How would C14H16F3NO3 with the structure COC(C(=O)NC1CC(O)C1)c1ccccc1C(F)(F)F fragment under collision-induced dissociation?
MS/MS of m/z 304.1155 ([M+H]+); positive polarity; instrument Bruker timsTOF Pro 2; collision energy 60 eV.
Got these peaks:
BIG PEAKS (above 30% of base peak): [134.0405]
MID-SIZE PEAKS (5-30%): [107.0294 [C7H4F+] 109.0452 [C7H6F+] 119.0295 127.0359 [C7H5F2+] 133.0458 139.0358 [C8H5F2+] 154.0466 155.0307 [C8H5F2O+] 158.0338 [C8H5F3+] 159.0415 [C8H6F3+]]
SMALL PEAKS (below 5%): [116.0498 [C8H6N+] 131.0493 [C9H7O+] 180.0621 [C10H8F2N+]]
CCS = 161.6
